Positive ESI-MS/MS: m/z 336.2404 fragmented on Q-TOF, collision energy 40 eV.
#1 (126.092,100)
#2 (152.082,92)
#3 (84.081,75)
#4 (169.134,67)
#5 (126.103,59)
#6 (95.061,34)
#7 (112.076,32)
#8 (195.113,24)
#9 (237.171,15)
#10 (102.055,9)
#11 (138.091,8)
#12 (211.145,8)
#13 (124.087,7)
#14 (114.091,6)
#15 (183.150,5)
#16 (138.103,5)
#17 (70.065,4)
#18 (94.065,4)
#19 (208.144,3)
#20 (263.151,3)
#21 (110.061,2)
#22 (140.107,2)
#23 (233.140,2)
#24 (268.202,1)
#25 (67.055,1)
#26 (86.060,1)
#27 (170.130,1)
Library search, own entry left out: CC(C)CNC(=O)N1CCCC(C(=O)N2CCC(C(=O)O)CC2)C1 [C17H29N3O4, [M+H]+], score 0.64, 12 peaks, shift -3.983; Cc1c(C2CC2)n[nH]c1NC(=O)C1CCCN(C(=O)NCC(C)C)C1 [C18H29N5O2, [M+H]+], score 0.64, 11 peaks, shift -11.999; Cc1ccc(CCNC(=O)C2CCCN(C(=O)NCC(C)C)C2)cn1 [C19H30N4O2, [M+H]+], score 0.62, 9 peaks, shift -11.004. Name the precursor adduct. [M+H]+. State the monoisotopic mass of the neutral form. 335.2321. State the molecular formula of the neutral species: C17H29N5O2. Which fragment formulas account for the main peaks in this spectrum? 152.082 C7H10N3O+; 126.092 C7H12NO+; 84.081 C5H10N+. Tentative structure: CC(C)CNC(=O)N1CCCC(C(=O)N(C)CCn2cccn2)C1.
